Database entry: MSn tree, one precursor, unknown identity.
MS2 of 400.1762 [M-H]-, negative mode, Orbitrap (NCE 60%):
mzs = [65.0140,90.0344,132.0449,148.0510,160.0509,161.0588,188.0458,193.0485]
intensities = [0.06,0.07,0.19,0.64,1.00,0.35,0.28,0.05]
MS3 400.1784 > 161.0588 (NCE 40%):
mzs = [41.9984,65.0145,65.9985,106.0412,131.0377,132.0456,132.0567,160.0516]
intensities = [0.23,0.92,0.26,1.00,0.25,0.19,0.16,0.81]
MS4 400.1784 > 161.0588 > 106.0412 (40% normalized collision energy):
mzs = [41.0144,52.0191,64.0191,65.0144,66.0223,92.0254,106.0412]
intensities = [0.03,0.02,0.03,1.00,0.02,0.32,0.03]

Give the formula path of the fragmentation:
C23H22N5O2- -(C15H15N2O)-> C8H7N3O- -(C3H3O)-> C5H4N3-
1. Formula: C23H23N5O2
2. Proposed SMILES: Cc1nc2cc[nH]n2c(=O)c1CC(=O)N(Cc1ccccc1)C(C)c1ccccn1
